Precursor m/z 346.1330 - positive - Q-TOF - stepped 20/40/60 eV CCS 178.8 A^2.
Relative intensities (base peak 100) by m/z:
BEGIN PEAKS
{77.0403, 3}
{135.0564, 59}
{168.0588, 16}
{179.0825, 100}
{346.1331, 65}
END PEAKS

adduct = [M+H]+
neutral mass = 345.1244
precursor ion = C18H21ClN3O2+
fragments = 168.0588 C9H11ClN+
diagnostic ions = 77.0403 = phenyl
formula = C18H20ClN3O2
rdbe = 10
groups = amide; benzene ring; pyrazole; aryl chloride
smiles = CC1Cc2c(C(=O)N3CCc4cccc(Cl)c4C3)n[nH]c2C(C)O1
